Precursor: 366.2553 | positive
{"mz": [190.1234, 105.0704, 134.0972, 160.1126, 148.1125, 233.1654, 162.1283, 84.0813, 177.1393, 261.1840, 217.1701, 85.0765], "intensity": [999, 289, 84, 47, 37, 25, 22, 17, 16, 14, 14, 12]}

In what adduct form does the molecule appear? [M+H]+. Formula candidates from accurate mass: C22H36ClNO (-1.4 ppm), C23H31N3O (+3.6 ppm), C19H37ClFNO2 (-4.5 ppm), C12H31N9O4 (-5.1 ppm), C18H31F4N3 (+7.2 ppm); 18 CHNOPSFCl formulas within 10 ppm. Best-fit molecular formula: C23H31N3O. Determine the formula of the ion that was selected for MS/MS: C23H32N3O+. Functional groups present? amide; tertiary amine; benzene ring; piperazine. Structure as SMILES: Cc1ccccc1CC(=O)NCCCN1CCN(C)CC1c1ccccc1. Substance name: N-[3-(4-methyl-2-phenylpiperazin-1-yl)propyl]-2-(2-methylphenyl)acetamide. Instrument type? Bruker timsTOF Pro 2. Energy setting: 40 eV. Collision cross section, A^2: 190.8.
